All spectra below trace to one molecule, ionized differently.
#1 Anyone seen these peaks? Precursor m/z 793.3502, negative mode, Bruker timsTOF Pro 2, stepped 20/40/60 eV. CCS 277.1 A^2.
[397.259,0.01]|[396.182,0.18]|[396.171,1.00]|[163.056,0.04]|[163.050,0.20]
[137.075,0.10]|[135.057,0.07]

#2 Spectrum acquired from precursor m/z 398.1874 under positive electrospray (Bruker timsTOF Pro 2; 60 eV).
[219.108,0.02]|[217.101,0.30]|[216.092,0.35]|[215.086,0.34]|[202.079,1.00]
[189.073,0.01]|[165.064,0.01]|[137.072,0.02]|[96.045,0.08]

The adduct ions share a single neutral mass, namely 397.1787 from 793.3502 as [2M-H]-, 397.1801 from 398.1874 as [M+H]+.
Which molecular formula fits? C25H23N3O2
Peak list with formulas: from the [M+H]+ precursor, 217.101 C17H13+; 215.086 C17H11+
Which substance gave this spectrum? 2-(2,4-dimethyl-6-oxo-1,6-dihydropyrimidin-5-yl)-N-[(naphthalen-1-yl)(phenyl)methyl]acetamide
Molecular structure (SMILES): Cc1nc(C)c(CC(=O)NC(c2ccccc2)c2cccc3ccccc23)c(=O)[nH]1
